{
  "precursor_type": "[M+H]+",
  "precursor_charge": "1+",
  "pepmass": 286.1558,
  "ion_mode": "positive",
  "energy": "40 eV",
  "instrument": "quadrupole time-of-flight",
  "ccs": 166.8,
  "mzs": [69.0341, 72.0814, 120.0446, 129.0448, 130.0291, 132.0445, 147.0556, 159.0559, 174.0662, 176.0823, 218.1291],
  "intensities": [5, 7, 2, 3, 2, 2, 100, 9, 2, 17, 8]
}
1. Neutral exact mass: 285.1477
2. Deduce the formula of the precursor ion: C16H20N3O2+
3. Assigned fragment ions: 218.1291 C12H16N3O+, 176.0823 C9H10N3O+, 159.0559 C9H7N2O+, 147.0556 C8H7N2O+, 72.0814 C4H10N+, 69.0341 C4H5O+
4. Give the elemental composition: C16H19N3O2
5. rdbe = 9
6. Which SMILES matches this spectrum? CC(C)N(Cc1nc2ccccc2c(=O)[nH]1)C(=O)C1CC1
